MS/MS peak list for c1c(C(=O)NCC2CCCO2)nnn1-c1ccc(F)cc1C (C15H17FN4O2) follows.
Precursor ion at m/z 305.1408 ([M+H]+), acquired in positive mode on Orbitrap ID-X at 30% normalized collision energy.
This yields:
strong (>30%): 176.0507
medium (5-30%): 43.0178 [C2H3O+] 57.0698 [C4H9+] 67.0541 [C5H7+] 83.0490 [C5H7O+] 85.0647 [C5H9O+] 148.0556 150.0713
weak (<5%): 100.0756 [C5H10NO+] 102.0912 [C5H12NO+] 165.0823 193.0773
